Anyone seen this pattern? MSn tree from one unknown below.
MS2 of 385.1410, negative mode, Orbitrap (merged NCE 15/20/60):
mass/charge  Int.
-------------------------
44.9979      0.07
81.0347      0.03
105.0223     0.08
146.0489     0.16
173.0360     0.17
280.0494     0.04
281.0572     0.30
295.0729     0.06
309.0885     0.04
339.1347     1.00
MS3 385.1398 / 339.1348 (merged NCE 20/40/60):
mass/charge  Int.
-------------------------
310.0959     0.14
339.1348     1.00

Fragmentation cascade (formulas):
C20H21N2O6-, minus CH2O2 gives C19H19N2O4-
What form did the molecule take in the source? [M+HCOO]-
Molecular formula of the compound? C19H20N2O4
Please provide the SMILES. c1(NC(=O)c2ccc(OCC)c(OCC)c2)ccc2c(c1)CC(=O)N2
